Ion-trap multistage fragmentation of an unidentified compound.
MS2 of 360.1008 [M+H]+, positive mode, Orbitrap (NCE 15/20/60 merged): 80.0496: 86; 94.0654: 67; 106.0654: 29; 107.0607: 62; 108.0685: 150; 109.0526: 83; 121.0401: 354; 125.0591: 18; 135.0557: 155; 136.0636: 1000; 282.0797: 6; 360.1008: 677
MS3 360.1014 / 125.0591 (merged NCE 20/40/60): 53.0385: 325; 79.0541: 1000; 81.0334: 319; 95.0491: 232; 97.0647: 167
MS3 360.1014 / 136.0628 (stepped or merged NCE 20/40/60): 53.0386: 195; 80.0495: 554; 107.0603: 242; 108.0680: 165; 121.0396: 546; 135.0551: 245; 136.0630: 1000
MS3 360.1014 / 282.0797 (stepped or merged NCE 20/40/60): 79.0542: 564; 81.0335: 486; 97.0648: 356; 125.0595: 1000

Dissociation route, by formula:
C17H18N3O4S+, minus C10H10NO3S gives C7H8N2O+
Formula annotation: C17H17N3O4S. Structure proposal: O=C1CCCN1c1ccc(S(=O)(=O)Nc2cnc3c(c2)CCO3)cc1.
